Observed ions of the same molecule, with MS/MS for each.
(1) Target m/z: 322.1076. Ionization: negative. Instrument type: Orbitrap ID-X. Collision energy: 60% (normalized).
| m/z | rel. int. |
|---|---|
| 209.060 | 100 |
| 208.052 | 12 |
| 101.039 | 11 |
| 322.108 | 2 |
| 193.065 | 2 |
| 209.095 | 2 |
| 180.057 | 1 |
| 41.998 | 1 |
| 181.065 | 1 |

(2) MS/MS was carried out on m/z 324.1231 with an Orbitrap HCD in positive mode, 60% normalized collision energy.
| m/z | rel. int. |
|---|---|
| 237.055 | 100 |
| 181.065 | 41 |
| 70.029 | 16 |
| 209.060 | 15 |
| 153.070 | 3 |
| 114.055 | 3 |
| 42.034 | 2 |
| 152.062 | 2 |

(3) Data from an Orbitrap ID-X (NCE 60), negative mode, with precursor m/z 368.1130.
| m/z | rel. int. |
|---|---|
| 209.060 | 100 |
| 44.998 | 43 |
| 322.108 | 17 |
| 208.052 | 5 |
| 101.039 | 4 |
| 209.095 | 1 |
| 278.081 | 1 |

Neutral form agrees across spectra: 323.1149 from 322.1076 as [M-H]-; 323.1158 from 324.1231 as [M+H]+; 323.1148 from 368.1130 as [M+HCOO]-.
Question: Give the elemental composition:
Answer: C19H17NO4
Question: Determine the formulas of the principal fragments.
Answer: from the [M+H]+ precursor, 237.055 C15H9O3+; 209.060 C14H9O2+; 181.065 C13H9O+; 70.029 C3H4NO+
Question: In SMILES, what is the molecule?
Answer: c12ccc(O)cc1c(C(=O)N1CCOCC1)c(-c1ccccc1)o2
